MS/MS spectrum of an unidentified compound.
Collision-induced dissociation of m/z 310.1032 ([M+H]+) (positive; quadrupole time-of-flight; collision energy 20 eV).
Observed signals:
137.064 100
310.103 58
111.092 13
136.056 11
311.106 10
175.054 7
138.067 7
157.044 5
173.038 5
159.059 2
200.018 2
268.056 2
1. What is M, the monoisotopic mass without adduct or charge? 309.0947
2. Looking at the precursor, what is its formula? C14H17FN3O2S+
3. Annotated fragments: 136.056 C8H7FN+; 111.092 C6H11N2+
4. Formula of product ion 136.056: C8H7FN+
5. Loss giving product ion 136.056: C6H10N2O2S
6. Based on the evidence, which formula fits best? C14H16FN3O2S
7. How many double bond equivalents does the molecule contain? 8
8. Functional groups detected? aniline nitrogen; sulfonamide; benzene ring; imidazole; aryl fluoride
9. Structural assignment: C1CN(S(=O)(=O)c2cn(C(C)C)cn2)c2cccc(F)c21
10. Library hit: 4-fluoro-1-{[1-(propan-2-yl)-1H-imidazol-4-yl]sulfonyl}-2,3-dihydro-1H-indole
